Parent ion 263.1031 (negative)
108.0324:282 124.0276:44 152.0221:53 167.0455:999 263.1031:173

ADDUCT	[M-H]-
FORMULA	C13H16N2O4
FRAGMENTS	167.0455 C7H7N2O3-; 152.0221 C6H4N2O3-; 124.0276 C5H4N2O2-; 108.0324 C5H4N2O-
RDBE	7
SMILES	COC(=O)c1cnc(NC(=O)C(C)C2CC2)c(O)c1
INSTRUMENT	Orbitrap ID-X
COLLISION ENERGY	stepped or merged NCE 20/30/60
